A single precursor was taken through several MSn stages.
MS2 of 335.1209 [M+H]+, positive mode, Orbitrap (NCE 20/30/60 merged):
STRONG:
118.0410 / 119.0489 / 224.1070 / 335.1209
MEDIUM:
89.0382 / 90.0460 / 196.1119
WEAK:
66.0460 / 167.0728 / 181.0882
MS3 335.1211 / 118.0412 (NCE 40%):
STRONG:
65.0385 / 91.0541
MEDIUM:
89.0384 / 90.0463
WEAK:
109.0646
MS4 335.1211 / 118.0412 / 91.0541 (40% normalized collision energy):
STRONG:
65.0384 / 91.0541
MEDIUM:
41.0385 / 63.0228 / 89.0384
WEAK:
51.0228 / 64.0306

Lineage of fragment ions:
C20H19N2OS+, minus C12H13N2S gives C8H6O+
Formula	C20H18N2OS
Smiles	c1(CSc2ccccn2)ccc(C(=O)Nc2ccc(C)cc2)cc1
Name	N-(4-methylphenyl)-4-[(2-pyridinylthio)methyl]benzamide
